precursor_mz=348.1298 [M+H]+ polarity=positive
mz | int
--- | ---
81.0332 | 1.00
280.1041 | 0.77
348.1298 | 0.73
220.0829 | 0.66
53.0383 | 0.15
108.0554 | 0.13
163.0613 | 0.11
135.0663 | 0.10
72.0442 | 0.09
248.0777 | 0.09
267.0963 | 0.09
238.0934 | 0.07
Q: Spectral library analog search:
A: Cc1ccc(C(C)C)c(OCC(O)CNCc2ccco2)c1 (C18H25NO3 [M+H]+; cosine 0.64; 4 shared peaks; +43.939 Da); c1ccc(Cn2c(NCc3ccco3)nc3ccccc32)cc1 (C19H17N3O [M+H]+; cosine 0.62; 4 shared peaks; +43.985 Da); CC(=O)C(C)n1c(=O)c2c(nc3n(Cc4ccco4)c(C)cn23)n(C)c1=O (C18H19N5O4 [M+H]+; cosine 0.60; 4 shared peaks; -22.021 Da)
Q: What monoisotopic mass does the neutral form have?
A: 347.1230
Q: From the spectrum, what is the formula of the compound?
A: C15H17N5O5
Q: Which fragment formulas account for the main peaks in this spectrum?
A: 280.1041 C11H14N5O4+; 248.0777 C10H10N5O3+; 238.0934 C9H12N5O3+; 220.0829 C9H10N5O2+; 163.0613 C7H7N4O+; 135.0663 C6H7N4+; 81.0332 C5H5O+; 53.0383 C4H5+
Q: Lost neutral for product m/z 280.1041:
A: C4H4O
Q: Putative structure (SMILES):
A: COC(=O)Cn1c(NCc2ccco2)nc2c1c(=O)n(C)c(=O)n2C
Q: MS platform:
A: Orbitrap ID-X, MSn scans merged into one pseudo-MS2
Q: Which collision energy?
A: merged NCE 15/20/30/40/60
